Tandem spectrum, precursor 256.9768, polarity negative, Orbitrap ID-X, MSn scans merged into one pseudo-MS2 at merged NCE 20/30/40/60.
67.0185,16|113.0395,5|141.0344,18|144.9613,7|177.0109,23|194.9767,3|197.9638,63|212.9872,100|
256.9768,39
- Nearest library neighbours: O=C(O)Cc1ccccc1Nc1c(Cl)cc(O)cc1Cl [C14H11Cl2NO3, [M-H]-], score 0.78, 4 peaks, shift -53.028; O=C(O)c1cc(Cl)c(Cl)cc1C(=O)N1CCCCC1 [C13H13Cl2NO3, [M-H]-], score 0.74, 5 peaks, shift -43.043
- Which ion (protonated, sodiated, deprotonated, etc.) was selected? [M-H]-
- What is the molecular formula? C11H8Cl2O3
- Precursor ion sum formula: C11H7Cl2O3-
- Annotated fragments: 212.9872 C10H7Cl2O-; 197.9638 C9H4Cl2O-; 177.0109 C10H6ClO-
- Any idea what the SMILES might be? O=C(O)C1CC1C(=O)c1ccc(Cl)c(Cl)c1
